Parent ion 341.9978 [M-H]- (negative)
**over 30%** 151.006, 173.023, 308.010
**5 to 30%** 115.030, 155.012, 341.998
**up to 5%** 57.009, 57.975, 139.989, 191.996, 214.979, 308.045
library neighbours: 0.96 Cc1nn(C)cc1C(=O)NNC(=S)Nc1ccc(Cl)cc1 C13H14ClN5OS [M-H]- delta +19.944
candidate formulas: C16H7FNO5P (+1.4 ppm), C15H9ClF3NOS (+1.5 ppm), C10H9N5O5S2 (+1.7 ppm), C12H11Cl2N5OS (-3.1 ppm), C8H13Cl2F2NO7 (+4.0 ppm); 51 CHNOPSFCl formulas within 5 ppm
formula: C12H11Cl2N5OS
rdbe: 9
smiles: Cn1cc(Cl)c(C(=O)NNC(=S)Nc2cccc(Cl)c2)n1
instrument: Orbitrap ID-X
collision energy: NCE 20/30/60 merged
